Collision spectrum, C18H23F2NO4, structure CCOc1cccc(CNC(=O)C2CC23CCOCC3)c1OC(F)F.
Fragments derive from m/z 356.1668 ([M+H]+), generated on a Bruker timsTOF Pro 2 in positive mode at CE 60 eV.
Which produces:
**Big peaks [> 30 %]** 77.0389 [C6H5+]	91.0545 [C7H7+]	123.0445 [C7H7O2+]	151.0759	153.0349 [C8H6FO2+]
**Mid-size peaks [5–30 %]** 79.0547 [C6H7+]	81.0698 [C6H9+]	93.0703 [C7H9+]	95.0494 [C6H7O+]	105.0336 [C7H5O+]	125.0398 [C7H6FO+]	178.0866 [C10H12NO2+]
